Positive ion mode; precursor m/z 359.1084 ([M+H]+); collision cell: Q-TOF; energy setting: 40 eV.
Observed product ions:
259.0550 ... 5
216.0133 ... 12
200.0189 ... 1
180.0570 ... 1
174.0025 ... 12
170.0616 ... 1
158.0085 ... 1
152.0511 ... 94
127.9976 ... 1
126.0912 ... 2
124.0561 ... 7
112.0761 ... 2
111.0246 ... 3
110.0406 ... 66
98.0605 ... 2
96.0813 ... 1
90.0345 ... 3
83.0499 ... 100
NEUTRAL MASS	358.0999
PRECURSOR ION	C15H20FN2O5S+
FRAGMENTS	152.0511 C8H7FNO+, 110.0406 C6H5FN+, 83.0499 C5H7O+
FORMULA	C15H19FN2O5S
RDBE	7
GROUPS	amide; sulfonamide; benzene ring; morpholine; aryl fluoride
SMILES	CC(=O)Nc1cc(S(=O)(=O)N2CCOCC23CCOC3)ccc1F
